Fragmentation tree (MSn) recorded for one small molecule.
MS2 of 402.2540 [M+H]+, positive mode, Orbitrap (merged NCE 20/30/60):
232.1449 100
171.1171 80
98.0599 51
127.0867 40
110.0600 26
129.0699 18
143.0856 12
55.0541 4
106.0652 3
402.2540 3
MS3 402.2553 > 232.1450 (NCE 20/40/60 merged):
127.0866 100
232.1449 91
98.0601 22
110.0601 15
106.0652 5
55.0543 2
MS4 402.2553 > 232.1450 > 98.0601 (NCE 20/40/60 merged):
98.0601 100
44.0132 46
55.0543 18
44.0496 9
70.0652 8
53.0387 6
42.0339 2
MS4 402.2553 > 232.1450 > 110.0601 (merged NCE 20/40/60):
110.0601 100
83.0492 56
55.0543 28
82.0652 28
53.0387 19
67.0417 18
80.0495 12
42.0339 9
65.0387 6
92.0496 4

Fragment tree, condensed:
C26H32N3O+ -(C13H14)-> C13H18N3O+ -(C8H10N2)-> C5H8NO+
C26H32N3O+ -(C13H14)-> C13H18N3O+ -(C7H10N2)-> C6H8NO+
Question: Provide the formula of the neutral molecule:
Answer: C26H31N3O
Question: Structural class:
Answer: Azolidines / Imidazolidines
Question: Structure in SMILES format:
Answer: O=C1NCN(c2ccccc2)C12CCN(C1CCC3CCCc4cccc1c43)CC2
